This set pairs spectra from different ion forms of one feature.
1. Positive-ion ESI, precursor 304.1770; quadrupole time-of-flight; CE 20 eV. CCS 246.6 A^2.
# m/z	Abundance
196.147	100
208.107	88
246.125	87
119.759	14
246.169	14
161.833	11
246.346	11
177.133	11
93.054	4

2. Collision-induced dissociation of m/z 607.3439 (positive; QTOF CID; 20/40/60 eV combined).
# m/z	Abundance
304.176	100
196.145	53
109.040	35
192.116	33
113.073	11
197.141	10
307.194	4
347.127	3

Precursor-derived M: 303.1697 from 304.1770 as [M+H]+, 303.1683 from 607.3439 as [2M+H]+.
FORMULA: C15H21N5O2
FRAGMENTS: from the [2M+H]+ precursor, 304.176 C15H22N5O2+; 196.145 C10H18N3O+; 113.073 C5H9N2O+; 109.040 C5H5N2O+
SMILES: CCn1cc(OC2CCCC2NC(=O)c2cn[nH]c2C)cn1
